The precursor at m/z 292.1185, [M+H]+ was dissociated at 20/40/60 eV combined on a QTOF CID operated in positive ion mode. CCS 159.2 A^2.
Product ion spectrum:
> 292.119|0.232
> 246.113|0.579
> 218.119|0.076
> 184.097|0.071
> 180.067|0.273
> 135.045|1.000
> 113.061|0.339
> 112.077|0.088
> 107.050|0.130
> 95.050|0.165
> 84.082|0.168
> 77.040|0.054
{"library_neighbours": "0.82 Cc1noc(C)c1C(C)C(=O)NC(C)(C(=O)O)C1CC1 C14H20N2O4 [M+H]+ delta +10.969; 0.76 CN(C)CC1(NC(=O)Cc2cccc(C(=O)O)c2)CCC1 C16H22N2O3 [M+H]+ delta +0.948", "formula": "C15H17NO5", "fragments": "246.113 C14H16NO3+; 180.067 C9H10NO3+; 135.045 C8H7O2+; 113.061 C6H9O2+; 84.082 C5H10N+", "diagnostic_ions": "77.040 = phenyl", "groups": "carboxylic acid, amide, benzene ring", "smiles": "CC(NC(=O)C1COc2ccccc2O1)(C(=O)O)C1CC1", "name": "2-cyclopropyl-2-[(2,3-dihydro-1,4-benzodioxin-2-yl)formamido]propanoic acid"}
